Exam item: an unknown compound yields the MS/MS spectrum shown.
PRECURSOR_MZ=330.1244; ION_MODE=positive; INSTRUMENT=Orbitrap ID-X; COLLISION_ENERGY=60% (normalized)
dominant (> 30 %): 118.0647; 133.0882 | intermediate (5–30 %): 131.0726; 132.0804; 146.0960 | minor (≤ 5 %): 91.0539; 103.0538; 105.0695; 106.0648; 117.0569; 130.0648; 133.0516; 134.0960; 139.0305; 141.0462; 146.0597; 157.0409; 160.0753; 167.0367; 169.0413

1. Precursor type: [M+H]+
2. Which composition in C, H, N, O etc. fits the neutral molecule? C19H20ClNO2
3. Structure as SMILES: Cc1cc(OCC(=O)N2c3ccccc3CC2C)cc(C)c1Cl
